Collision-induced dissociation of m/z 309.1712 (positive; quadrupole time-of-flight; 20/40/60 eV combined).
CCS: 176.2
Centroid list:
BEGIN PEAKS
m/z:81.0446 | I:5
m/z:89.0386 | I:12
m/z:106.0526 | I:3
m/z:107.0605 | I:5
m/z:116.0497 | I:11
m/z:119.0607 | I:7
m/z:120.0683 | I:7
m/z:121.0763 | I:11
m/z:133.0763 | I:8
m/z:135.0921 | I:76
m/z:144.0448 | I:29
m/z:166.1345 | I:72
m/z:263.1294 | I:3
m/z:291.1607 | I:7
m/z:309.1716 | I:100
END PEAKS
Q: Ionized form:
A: [M+H]+
Q: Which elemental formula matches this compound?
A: C18H20N4O
Q: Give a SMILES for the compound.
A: CN(CC1CCn2ccnc2C1)C(=O)c1cc2ccccc2[nH]1
